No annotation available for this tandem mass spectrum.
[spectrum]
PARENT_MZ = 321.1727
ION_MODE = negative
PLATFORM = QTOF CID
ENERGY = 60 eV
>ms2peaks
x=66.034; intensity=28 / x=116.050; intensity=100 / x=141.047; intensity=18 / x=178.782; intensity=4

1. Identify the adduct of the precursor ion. [M-H]-
2. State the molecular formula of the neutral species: C19H22N4O
3. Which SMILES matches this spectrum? O=C(NCc1cc2ccccc2[nH]1)N1CCC(n2cccc2)CC1
4. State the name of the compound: N-[(1H-indol-2-yl)methyl]-4-(1H-pyrrol-1-yl)piperidine-1-carboxamide
